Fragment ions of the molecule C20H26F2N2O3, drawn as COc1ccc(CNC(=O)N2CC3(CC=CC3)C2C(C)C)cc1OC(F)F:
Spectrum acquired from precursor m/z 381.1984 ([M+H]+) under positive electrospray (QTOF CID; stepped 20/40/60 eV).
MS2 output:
strong (>30%): 187.0574 [C9H9F2O2+] 381.1997 [C20H27F2N2O3+] 137.0603
medium (5-30%): 178.1232 125.0402 [C7H6FO+] 122.0366 [C7H6O2+]
weak (<5%): 152.1440 [C10H18N+] 361.1937 [C20H26FN2O3+] 136.0764 79.0548 93.0705 135.1172 [C10H15+] 239.0834 [C11H12FN2O3+] 91.0548 [C7H7+] 107.0861 [C8H11+] 207.1495 [C12H19N2O+] 94.0419
Collision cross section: 190.2
